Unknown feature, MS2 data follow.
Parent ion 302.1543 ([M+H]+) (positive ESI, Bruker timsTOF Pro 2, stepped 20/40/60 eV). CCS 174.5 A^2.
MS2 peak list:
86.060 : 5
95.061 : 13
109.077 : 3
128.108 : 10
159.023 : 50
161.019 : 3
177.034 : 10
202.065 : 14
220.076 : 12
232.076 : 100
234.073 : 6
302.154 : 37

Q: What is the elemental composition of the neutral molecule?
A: C13H23N3O3S
Q: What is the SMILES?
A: CCn1cnc(S(=O)(=O)N2CCOC(C(C)(C)C)C2)c1
